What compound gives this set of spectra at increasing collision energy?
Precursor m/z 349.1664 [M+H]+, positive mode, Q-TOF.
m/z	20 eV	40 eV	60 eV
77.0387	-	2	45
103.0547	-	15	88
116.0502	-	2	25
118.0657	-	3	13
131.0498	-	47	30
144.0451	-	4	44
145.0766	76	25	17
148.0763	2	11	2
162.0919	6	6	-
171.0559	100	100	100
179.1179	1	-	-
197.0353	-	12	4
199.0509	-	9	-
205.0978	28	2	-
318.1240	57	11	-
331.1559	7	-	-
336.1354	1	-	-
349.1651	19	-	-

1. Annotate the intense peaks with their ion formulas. 318.1240 C19H16N3O2+; 205.0978 C11H13N2O2+; 171.0559 C10H7N2O+; 148.0763 C9H10NO+; 145.0766 C9H9N2+; 144.0451 C9H6NO+; 131.0498 C9H7O+; 118.0657 C8H8N+
2. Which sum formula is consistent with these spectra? C20H20N4O2
3. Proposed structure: CNC(=O)c1cccc(CCNC(=O)c2c[nH]nc2-c2ccccc2)c1
